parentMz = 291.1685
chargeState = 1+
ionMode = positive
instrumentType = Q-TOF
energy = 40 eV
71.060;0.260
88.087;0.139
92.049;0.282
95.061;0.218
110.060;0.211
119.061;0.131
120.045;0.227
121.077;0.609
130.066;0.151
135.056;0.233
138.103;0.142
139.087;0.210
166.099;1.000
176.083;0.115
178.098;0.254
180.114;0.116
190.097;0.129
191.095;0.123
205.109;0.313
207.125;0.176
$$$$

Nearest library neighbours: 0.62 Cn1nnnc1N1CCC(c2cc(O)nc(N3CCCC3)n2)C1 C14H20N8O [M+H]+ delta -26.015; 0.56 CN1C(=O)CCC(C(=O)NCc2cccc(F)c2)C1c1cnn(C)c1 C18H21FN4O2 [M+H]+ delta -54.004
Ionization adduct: [M+H]+
Possible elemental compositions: C12H18N8O (+3.0 ppm), C12H26N4S2 (+4.6 ppm), C11H22N4O5 (+7.6 ppm), C9H22N8OS (-8.6 ppm); 15 CHNOPSFCl formulas within 10 ppm
Formula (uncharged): C12H18N8O
Please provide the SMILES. CN(C)c1nc(O)cc(C2CCN(c3nnnn3C)C2)n1
